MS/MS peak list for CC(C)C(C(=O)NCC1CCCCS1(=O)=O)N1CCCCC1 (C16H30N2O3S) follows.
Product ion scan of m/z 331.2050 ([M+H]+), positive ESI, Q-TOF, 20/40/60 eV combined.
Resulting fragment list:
84.081=6
110.097=6
125.120=4
140.144=100
331.206=46
CCS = 176.6
